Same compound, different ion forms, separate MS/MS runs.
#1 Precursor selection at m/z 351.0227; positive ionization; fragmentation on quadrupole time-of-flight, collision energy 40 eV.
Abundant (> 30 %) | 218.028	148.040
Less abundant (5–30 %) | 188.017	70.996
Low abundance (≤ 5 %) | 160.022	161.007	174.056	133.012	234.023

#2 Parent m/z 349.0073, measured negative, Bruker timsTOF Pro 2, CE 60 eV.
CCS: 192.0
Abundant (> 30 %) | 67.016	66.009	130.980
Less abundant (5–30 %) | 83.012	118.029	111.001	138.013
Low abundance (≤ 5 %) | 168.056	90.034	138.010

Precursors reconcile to 350.0154 from 351.0227 as [M+H]+; 350.0146 from 349.0073 as [M-H]-.
Top-ranked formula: C13H10N4O4S2
Annotated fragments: from the [M+H]+ precursor, 218.028 C11H8NO2S+, 188.017 C10H6NOS+
What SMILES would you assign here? O=S(=O)(Cc1csc(-c2ccc3c(c2)OCO3)n1)c1nnc[nH]1
